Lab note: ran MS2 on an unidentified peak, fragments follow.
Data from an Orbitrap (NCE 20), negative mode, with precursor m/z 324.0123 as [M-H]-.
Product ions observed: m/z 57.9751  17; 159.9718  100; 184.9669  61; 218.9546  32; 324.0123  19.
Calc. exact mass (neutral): 325.0207. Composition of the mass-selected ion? C14H12Cl2N3S-. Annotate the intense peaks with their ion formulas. 218.9546 C7H5Cl2N2S-, 159.9718 C6H4Cl2N-, 57.9751 CNS-. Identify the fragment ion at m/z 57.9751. CNS-. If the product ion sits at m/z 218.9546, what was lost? C7H7N. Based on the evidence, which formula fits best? C14H13Cl2N3S. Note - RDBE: 9. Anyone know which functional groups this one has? aniline nitrogen, benzene ring, pyridine, aryl chloride. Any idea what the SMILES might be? S=C(NCCc1ccccn1)Nc1ccc(Cl)c(Cl)c1. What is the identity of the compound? N-(3,4-dichlorophenyl)-N'-[2-(2-pyridinyl)ethyl]thiourea.
